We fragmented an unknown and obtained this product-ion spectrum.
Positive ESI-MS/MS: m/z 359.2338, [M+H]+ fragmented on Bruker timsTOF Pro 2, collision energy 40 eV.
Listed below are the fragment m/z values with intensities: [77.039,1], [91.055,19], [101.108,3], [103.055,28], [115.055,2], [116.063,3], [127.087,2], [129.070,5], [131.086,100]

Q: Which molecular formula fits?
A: C21H30N2O3
Q: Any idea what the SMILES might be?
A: CC(C)COC(=O)N1CCCN(C(=O)C2(c3ccccc3)CCC2)CC1
